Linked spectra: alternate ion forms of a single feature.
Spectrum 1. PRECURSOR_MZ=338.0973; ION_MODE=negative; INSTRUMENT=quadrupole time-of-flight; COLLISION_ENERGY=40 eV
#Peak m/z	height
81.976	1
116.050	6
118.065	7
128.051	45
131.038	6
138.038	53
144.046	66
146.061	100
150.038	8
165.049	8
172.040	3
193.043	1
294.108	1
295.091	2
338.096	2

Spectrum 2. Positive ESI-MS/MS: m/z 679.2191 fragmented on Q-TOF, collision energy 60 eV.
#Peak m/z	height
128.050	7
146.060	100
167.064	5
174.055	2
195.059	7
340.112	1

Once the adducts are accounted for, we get 339.1046 from 338.0973 as [M-H]-, 339.1059 from 679.2191 as [2M+H]+.
1. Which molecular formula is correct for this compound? C18H17N3O2S
2. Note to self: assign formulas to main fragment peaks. from the [M-H]- precursor, 150.038 C8H8NS-; 146.061 C9H8NO-; 144.046 C9H6NO-; 138.038 C7H8NS-; 128.051 C9H6N-
3. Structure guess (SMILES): CCc1c(C)sc(NC(=O)C2CC(=O)Nc3ccccc32)c1C#N
